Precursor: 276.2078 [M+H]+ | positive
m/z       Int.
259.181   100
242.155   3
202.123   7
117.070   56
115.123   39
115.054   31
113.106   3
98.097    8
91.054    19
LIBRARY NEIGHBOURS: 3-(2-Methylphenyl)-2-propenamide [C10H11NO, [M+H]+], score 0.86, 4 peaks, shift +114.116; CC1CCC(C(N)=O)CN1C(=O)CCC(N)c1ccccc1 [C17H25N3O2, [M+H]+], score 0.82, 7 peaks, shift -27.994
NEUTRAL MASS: 275.1998
FORMULA: C16H25N3O
DIAGNOSTIC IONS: 91.054 = benzyl/tropylium
SMILES: CC1CN(C(=O)CCC(N)c2ccccc2)CC(C)N1
INSTRUMENT: Bruker timsTOF Pro 2
COLLISION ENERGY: 20/40/60 eV combined
CCS: 171.4
